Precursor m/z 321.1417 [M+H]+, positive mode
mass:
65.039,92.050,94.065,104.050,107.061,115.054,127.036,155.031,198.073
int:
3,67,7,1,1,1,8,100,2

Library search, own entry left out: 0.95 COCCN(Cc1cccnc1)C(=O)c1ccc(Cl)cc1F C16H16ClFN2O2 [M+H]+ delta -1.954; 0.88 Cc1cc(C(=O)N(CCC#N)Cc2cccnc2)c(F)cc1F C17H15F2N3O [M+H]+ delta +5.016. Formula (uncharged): C17H18F2N2O2. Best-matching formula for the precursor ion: C17H19F2N2O2+. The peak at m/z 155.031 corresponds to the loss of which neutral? C9H14N2O. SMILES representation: O(C)CCN(Cc1cccnc1)C(=O)c1cc(F)c(C)cc1F. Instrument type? Bruker timsTOF Pro 2. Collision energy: 40 eV. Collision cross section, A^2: 176.5.
